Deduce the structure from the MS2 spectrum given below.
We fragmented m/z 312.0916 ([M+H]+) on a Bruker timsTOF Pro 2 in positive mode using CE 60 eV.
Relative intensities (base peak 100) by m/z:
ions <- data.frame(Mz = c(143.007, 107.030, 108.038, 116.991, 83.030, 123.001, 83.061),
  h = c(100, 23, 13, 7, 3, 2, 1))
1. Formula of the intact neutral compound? C14H15ClFN3O2
2. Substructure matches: lactam, tertiary amine, benzene ring, piperazine, aryl fluoride, aryl chloride
3. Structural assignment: O=C1NCC2CN(Cc3cc(F)ccc3Cl)CCN2C1=O
